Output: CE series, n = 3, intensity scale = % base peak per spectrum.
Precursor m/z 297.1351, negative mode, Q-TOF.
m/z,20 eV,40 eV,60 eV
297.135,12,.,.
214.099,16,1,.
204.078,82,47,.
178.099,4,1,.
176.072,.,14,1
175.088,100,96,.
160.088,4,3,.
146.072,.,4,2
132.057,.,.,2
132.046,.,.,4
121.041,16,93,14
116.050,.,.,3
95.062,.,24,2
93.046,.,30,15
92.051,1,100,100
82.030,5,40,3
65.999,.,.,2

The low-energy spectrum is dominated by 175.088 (C10H11N2O-), the high-energy spectrum by 92.051 (C6H6N-).
Ion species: [M-H]-. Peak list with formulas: 204.078 C10H10N3O2-; 175.088 C10H11N2O-; 121.041 C6H5N2O-; 95.062 C5H7N2-; 93.046 C5H5N2-; 92.051 C6H6N-; 82.030 C4H4NO-. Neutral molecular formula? C16H18N4O2. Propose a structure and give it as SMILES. Cc1cc(CC(=O)N2CCN(c3ccccc3)C(=O)C2)n[nH]1.
